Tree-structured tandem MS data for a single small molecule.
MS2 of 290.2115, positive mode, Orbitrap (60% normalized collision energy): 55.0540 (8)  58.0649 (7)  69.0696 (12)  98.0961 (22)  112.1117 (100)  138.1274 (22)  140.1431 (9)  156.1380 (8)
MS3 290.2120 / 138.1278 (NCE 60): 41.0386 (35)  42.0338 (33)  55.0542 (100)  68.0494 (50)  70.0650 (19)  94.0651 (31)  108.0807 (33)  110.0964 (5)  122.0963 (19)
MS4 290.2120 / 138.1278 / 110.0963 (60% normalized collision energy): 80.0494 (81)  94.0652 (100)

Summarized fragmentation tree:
C18H28NO2+, minus C9H12O2 gives C9H16N+, minus C2H4 gives C7H12N+
Adduct	[M+H]+
Formula	C18H27NO2
Smiles	c12cc(OCC(O)CN3CCCC(C)C3)ccc1CCC2
